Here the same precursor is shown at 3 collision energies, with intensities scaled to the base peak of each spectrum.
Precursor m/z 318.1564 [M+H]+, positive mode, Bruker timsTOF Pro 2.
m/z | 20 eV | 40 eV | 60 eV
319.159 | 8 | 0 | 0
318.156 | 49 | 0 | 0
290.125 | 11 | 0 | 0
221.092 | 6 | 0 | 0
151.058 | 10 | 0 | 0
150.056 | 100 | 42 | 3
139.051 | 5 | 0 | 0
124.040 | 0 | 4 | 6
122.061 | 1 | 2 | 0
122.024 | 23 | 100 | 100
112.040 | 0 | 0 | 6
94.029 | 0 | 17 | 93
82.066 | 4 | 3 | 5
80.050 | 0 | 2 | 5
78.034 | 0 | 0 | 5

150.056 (C8H8NO2+) is most intense at low collision energy but is overtaken by 122.024 (C6H4NO2+) at high collision energy.
- Product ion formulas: 290.125 C13H16N5O3+, 150.056 C8H8NO2+, 122.024 C6H4NO2+, 94.029 C5H4NO+
- Which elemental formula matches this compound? C15H19N5O3
- SMILES: n1nccn1CC1(O)CCN(C(=O)c2cccnc2OCC)C1
